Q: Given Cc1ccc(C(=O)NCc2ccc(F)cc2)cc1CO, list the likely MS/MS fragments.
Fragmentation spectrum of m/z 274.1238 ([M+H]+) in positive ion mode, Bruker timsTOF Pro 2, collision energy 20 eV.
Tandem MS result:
274.124:40%, 149.060:34%, 148.076:10%, 109.045:100%.
CCS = 167.3
